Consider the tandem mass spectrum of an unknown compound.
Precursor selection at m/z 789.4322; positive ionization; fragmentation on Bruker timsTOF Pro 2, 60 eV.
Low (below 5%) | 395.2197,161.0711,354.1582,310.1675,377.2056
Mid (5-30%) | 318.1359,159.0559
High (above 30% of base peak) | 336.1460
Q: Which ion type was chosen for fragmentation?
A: [2M+H]+
Q: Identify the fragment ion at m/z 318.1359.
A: C18H16N5O+
Q: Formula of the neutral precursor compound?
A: C21H26N6O2
Q: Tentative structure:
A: CC(C)NC(=O)c1cnn2c1CC(CNC(=O)c1ccc3c(c1)ncn3C)CC2
